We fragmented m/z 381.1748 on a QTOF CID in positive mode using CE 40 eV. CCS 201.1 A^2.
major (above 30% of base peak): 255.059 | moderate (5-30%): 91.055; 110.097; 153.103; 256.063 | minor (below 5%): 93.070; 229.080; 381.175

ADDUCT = [M+H]+
NEUTRAL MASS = 380.1671
CANDIDATE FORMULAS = C21H24N4OS (+1.2 ppm), C16H24F4N4S (+4.6 ppm), C15H26F2N4O3S (-4.9 ppm), C14H29N4O4PS (+7.4 ppm), C17H27ClF6 (-8.0 ppm); 86 CHNOPSFCl formulas within 10 ppm
FORMULA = C21H24N4OS
PRECURSOR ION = C21H25N4OS+
NAME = N-{6-azabicyclo[3.2.1]octan-3-yl}-1-benzyl-3-methyl-1H-thieno[2,3-c]pyrazole-5-carboxamide
SMILES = Cc1nn(Cc2ccccc2)c2sc(C(=O)NC3CC4CNC(C4)C3)cc12
